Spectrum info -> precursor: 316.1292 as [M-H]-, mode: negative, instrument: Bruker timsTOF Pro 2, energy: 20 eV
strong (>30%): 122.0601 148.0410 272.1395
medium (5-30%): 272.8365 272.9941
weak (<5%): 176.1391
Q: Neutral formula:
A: C16H19N3O4
Q: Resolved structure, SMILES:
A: N(C(=O)Cc1ccn(C(C)C)n1)c1ccc(C(=O)O)c(OC)c1
